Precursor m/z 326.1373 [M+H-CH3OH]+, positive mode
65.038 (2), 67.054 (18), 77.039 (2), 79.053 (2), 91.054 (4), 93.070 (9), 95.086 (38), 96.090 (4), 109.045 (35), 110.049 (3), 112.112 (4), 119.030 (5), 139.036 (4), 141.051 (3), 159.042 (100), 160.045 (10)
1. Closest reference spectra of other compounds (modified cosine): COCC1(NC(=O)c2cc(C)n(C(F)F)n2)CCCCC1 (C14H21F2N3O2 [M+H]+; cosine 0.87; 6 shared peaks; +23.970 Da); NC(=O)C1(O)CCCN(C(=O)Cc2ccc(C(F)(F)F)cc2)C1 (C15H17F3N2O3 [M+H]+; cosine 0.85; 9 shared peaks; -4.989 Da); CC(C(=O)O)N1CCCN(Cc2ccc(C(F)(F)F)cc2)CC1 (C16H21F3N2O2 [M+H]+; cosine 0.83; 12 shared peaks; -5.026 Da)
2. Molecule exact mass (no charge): 357.1552
3. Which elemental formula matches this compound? C18H22F3NO3
4. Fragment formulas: 159.042 C8H6F3+; 109.045 C7H6F+; 95.086 C7H11+; 93.070 C7H9+; 67.054 C5H7+
5. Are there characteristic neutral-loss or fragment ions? 91.054 = benzyl/tropylium; 77.039 = phenyl
6. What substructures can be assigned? ester, amide, methoxy, benzene ring, trifluoromethyl
7. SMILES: COC(=O)C1(CNC(=O)Cc2ccc(C(F)(F)F)cc2)CCCCC1
8. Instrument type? Bruker timsTOF Pro 2
9. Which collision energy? 60 eV
10. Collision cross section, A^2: 175.1
